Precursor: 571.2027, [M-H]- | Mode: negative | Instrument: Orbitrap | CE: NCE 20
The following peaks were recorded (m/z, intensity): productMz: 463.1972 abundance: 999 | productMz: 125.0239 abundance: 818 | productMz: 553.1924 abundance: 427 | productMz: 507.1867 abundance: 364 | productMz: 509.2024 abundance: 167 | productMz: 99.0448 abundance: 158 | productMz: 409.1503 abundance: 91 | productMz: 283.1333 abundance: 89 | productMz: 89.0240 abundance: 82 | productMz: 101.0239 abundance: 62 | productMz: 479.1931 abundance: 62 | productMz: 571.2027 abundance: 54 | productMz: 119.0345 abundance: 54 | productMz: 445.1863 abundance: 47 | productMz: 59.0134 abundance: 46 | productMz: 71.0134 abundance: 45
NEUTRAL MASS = 572.2105
PRECURSOR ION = C26H35O14-
FRAGMENTS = 553.1924 C26H33O13-, 463.1972 C24H31O9-, 125.0239 C6H5O3-
NEUTRAL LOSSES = H2O (water) to 553.1924
FORMULA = C26H36O14
RDBE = 9
CLASS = Prenol lipids
NP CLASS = Terpenoids > Triterpenoids > Quassinoids
GROUPS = lactone; alcohol; glycoside
SMILES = CC12C(CC3OC(=O)C(O)C4(O)C(=C)C(O)C5(O)OCC34C51)C(C)=CC(OC1OC(CO)C(O)C(O)C1O)C2O
NAME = Eurycomanol 2-O-
MAIN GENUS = Eurycoma
